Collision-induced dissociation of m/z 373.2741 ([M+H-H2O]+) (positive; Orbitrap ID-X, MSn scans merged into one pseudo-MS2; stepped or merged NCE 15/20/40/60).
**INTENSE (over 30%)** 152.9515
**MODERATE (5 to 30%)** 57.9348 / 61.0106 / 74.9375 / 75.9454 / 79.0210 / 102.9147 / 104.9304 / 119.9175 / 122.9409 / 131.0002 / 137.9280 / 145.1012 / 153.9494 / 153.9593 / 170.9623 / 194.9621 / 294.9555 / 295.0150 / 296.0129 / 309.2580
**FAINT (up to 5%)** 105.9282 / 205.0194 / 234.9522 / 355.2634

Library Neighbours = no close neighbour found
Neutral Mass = 390.2770
Candidate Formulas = C24H38O4 (+1.0 ppm), C12H33F3N10O (-4.4 ppm), C17H35FN6O3 (+4.9 ppm); 13 CHNOPSFCl formulas within 5 ppm
Formula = C24H38O4
Precursor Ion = C24H37O3+
Groups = carboxylic acid, ketone, alcohol, steroid-type tetracycle
Name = 12-Ketolithocholic acid
Smiles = CC(CCC(=O)O)C1CCC2C3CCC4CC(O)CCC4(C)C3CC(=O)C12C
